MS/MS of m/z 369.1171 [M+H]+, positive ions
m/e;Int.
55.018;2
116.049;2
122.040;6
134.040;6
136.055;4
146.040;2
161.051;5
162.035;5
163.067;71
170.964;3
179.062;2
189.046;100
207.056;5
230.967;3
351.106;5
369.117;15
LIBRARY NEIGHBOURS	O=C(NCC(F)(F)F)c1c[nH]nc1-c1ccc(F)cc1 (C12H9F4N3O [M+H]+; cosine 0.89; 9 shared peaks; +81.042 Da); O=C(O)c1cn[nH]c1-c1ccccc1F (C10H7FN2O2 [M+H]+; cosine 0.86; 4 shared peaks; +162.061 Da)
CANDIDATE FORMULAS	C15H23Cl2F5 (+0.3 ppm), C18H19ClF2N2O2 (-1.3 ppm), C19H14F2N4O2 (+3.6 ppm), C15H20ClF3N2O3 (-4.4 ppm); 67 CHNOPSFCl formulas within 5 ppm
FORMULA	C19H14F2N4O2
RDBE	14
SMILES	C=CC(=O)Nc1cc(NC(=O)c2cnn(-c3ccccc3F)c2)ccc1F
INSTRUMENT	Orbitrap ID-X
COLLISION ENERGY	merged NCE 20/30/60
